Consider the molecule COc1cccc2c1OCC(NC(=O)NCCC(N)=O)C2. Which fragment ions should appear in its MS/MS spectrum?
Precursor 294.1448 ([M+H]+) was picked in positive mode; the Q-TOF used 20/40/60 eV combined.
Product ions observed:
72.0448 [72]
77.0394 [4]
89.0716 [100]
91.0562 [5]
94.0413 [2]
103.0559 [13]
105.0698 [11]
115.0520 [7]
122.0387 [2]
131.0459 [2]
135.0796 [3]
137.0607 [27]
163.0761 [40]
180.1030 [38]
277.1185 [30]
294.1436 [5]
